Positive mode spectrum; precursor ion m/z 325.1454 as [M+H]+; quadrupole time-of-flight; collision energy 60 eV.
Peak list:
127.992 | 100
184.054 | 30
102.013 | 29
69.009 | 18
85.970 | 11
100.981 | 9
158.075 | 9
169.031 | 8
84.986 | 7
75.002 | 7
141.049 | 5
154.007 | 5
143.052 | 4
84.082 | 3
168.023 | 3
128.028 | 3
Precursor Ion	C13H21N6O2S+
Fragments	184.054 C7H10N3OS+, 158.075 C6H12N3S+, 141.049 C6H9N2S+, 127.992 C3H2N3OS+, 102.013 C2H4N3S+, 84.986 C2HN2S+, 69.009 C2HN2O+
Formula	C13H20N6O2S
Rdbe	7
Groups	urea
Smiles	Cc1noc(C(C)(C)NC(=O)Nc2nnc(C(C)(C)C)s2)n1
